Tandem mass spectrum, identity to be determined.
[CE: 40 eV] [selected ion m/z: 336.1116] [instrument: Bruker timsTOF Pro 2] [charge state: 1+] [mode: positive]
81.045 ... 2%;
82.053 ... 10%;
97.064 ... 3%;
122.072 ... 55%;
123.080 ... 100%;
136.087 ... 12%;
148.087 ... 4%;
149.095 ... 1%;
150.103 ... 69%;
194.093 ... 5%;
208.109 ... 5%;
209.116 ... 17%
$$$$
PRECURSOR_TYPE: [M+H]+. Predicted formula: C16H18ClN3O3. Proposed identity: methyl 3-[(4-chlorophenoxy)methyl]-5H,6H,7H,8H,9H-[1,2,4]triazolo[4,3-a]azepine-7-carboxylate. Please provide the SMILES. COC(=O)C1CCc2nnc(COc3ccc(Cl)cc3)n2CC1.
